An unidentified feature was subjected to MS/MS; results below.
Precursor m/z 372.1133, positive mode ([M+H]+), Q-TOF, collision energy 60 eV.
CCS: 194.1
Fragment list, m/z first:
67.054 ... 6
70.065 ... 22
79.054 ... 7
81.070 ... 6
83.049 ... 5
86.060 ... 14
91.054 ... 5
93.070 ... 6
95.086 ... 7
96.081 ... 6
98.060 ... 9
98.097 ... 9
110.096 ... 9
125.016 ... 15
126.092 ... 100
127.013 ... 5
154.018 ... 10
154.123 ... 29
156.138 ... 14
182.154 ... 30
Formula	C18H23Cl2NO3
Smiles	CC(Oc1cc(Cl)cc(Cl)c1)C(=O)N1CCC(C2CCOCC2)C1
